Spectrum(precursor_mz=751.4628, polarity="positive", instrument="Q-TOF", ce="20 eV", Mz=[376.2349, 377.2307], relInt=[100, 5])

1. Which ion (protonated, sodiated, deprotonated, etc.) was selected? [2M+H]+
2. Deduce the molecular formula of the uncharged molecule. C19H29N5O3
3. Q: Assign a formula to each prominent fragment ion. 376.2349 C19H30N5O3+
